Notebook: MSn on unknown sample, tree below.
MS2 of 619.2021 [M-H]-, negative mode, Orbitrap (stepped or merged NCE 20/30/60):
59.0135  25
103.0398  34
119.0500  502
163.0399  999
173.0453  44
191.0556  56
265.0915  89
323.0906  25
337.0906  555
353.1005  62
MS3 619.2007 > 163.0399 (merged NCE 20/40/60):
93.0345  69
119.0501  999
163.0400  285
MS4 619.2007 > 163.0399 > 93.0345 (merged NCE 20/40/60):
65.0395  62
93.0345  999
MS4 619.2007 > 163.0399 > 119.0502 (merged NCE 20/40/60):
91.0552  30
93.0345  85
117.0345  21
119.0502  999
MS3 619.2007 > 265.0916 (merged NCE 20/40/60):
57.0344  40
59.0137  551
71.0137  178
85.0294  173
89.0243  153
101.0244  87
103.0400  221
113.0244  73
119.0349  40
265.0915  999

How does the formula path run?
C30H35O14- -(C21H28O11)-> C9H7O3- -(C3H2O2)-> C6H5O-
C30H35O14- -(C21H28O11)-> C9H7O3- -(CO2)-> C8H7O-
C30H35O14- -(C20H18O6)-> C10H17O8-
From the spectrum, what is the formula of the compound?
C30H36O14
Any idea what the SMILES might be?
COc1cc(C2Oc3c(OC)cc(C=CC(=O)OCC4OC(OC(C)(C)C(=O)O)C(O)C(O)C4O)cc3C2CO)ccc1O
